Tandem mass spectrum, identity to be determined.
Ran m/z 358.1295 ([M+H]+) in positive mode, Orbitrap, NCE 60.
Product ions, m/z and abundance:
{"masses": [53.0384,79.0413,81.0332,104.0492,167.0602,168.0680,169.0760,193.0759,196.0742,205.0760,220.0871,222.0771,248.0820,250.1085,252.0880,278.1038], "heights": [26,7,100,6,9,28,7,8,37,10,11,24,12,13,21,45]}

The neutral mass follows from [M+H]+ as 358.1295 - 1.0073 = 357.1222 Da.
Candidates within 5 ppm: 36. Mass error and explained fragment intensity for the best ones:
C12H16F5N5O2 -0.5 ppm, 96%
C20H15N5O2 -1.0 ppm, 100%
C11H17FN9O2P -1.3 ppm, 100%
C13H20F4N3O2P -2.0 ppm, 93%
C17H16FN5O3 -4.2 ppm, 100%
Rather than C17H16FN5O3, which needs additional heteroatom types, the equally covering C20H15N5O2 is selected (-1.0 ppm, RDBE 16).
So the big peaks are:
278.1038 C15H12N5O+, loss of C5H4O
252.0880 C13H10N5O+, loss of C7H6O
250.1085 C14H12N5+, loss of C6H4O2
222.0771 C12H8N5+, loss of C8H8O2
196.0742 C11H8N4+, loss of C9H8NO2
81.0332 C5H5O+, loss of C15H11N5O
53.0384 C4H5+, loss of C16H11N5O2
These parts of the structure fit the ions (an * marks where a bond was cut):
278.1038 *n1ncc2c(C(=O)NCC#C)cc(-c3cccnc3)nc21
196.0742 *c1cc(-c2cccnc2)nc2c1cnn2*
81.0332 *Cc1ccco1
Confirmed: N(CC#C)C(=O)c1cc(-c2cccnc2)nc2c1cnn2Cc1ccco1 (C20H15N5O2).
